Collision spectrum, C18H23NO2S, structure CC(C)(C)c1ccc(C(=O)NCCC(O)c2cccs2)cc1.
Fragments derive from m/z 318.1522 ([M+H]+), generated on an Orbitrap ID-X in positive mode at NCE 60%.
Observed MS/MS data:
123.026 100 C7H7S+
161.096 50 C11H13O+
79.054 15 C6H7+
44.979 11
